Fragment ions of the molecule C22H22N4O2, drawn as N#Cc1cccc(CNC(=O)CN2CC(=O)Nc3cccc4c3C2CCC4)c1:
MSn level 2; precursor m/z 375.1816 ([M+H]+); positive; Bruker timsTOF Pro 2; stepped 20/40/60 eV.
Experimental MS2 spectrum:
MINOR, ≤ 5 %: m/z 143.0734 [C10H9N+]
INTERMEDIATE, 5–30 %: m/z 215.1181 [C13H15N2O+],186.0916 [C12H12NO+],131.0737 [C9H9N+],130.0658 [C9H8N+],89.0390 [C7H5+]
DOMINANT, > 30 %: m/z 375.1817 [C22H23N4O2+],202.0977 [C11H12N3O+],158.0967 [C11H12N+],146.0967 [C10H12N+],145.0764 [C9H9N2+],116.0498 [C8H6N+]
Collision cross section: 194.7
